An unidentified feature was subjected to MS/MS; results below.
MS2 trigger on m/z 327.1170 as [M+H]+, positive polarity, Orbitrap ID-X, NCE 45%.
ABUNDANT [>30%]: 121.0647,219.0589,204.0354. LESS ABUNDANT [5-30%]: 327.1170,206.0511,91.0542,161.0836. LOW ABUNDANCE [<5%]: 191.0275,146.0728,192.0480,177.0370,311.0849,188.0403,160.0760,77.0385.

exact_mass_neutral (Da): 326.1089. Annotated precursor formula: C18H19N2O2S+. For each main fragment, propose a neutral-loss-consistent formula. 219.0589 C11H11N2OS+, 206.0511 C10H10N2OS+, 204.0354 C10H8N2OS+, 191.0275 C9H7N2OS+, 121.0647 C8H9O+, 91.0542 C7H7+. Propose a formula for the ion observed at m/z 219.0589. C11H11N2OS+. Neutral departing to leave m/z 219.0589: C7H8O. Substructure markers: 91.0542 = benzyl/tropylium. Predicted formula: C18H18N2O2S. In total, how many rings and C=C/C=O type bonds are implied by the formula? 11. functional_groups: methoxy; aniline nitrogen; benzene ring; thiazole. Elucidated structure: COc1ccc(Nc2nc(Cc3cccc(OC)c3)cs2)cc1.
